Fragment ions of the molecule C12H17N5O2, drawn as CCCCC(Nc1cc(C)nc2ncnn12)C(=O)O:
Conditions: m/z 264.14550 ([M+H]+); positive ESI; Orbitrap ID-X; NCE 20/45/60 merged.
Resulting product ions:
67.02900: 6
108.05558: 7
109.05084: 33
135.06652: 8
150.07747: 21
162.07743: 13
218.14016: 46
264.14545: 100
